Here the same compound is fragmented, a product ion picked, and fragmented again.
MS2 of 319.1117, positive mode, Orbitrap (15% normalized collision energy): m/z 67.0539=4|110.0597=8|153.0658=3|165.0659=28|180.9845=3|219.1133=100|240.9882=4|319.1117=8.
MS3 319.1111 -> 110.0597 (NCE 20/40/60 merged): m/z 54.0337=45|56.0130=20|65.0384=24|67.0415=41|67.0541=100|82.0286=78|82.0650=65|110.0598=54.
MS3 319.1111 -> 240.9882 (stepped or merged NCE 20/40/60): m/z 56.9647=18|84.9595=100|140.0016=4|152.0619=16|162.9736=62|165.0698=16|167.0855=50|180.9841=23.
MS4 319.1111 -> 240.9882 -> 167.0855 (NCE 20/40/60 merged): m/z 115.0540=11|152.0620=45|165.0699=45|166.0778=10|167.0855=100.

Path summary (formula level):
C16H19N2O3S+ -(C10H11NO2S)-> C6H8NO+
adduct: [M+H]+
formula: C16H18N2O3S
smiles: O=C(c1cc(C2CC2)on1)N1CCC(Oc2ccsc2)CC1
